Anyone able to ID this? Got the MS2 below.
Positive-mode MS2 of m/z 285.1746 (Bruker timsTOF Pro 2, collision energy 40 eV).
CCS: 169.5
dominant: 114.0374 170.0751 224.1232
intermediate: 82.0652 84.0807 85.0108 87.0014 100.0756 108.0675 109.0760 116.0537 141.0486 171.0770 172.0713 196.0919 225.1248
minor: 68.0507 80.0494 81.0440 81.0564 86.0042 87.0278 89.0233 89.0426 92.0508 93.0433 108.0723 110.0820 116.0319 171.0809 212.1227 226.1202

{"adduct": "[M+H]+", "formula": "C13H24N4OS", "name": "2-{[1-(3-tert-butyl-1,2,4-thiadiazol-5-yl)piperidin-4-yl]amino}ethan-1-ol", "smiles": "CC(C)(C)c1nsc(N2CCC(NCCO)CC2)n1"}
